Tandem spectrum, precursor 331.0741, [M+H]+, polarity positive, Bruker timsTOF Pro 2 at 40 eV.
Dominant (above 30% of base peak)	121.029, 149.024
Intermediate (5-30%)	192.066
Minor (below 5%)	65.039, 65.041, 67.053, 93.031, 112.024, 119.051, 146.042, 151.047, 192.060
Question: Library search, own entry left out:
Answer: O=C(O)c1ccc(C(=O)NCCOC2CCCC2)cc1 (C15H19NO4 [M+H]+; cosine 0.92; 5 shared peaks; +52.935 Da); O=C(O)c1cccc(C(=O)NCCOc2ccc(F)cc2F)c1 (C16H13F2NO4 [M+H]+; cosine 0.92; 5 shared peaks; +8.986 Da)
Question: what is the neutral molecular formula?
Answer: C16H14N2O4S
Question: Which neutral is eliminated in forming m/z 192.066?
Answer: C6H5NOS
Question: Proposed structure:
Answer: O=C(O)c1ccc(C(=O)N2CCNC(=O)C2c2cccs2)cc1
